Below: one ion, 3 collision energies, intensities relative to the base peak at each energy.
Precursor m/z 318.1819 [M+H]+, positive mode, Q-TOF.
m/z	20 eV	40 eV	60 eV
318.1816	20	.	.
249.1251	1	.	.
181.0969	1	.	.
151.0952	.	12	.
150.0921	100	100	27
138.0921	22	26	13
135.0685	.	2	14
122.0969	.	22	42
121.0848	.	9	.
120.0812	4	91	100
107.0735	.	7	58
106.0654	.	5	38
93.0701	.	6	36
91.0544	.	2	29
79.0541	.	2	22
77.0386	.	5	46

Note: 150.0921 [C9H12NO+] is the top peak at low CE, replaced by 120.0812 [C8H10N+] once the energy is high.
Key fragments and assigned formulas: 150.0921 C9H12NO+, 138.0921 C8H12NO+, 135.0685 C8H9NO+, 122.0969 C8H12N+, 120.0812 C8H10N+, 107.0735 C7H9N+, 106.0654 C7H8N+, 91.0544 C7H7+. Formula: C17H23N3O3. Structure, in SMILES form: COc1nc(C)cc(C)c1CNC(=O)C1CC(=O)N(C2CC2)C1. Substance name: 1-cyclopropyl-N-[(2-methoxy-4,6-dimethylpyridin-3-yl)methyl]-5-oxopyrrolidine-3-carboxamide.
